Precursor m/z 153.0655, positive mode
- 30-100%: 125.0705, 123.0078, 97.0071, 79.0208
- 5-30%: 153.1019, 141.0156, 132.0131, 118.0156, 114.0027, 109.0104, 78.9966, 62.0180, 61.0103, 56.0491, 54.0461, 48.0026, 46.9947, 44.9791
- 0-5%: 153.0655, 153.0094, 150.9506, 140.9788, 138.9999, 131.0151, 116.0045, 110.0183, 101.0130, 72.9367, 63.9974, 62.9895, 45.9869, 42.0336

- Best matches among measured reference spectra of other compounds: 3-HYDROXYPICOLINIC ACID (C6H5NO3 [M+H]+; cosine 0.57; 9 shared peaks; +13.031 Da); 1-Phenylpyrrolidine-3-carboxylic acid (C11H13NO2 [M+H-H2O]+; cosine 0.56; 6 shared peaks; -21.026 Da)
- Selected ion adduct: [M+H-H2O]+
- Neutral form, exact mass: 170.0691
- Which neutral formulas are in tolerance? C5H12F2N2S (-0.8 ppm), C7H10N2O3 (-2.1 ppm)
- From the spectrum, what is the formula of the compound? C7H10N2O3
- Structure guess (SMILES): CC1=NN(C)C(=O)C1CC(=O)O
- Which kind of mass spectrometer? Orbitrap ID-X
- Which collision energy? NCE 15/20/60 merged
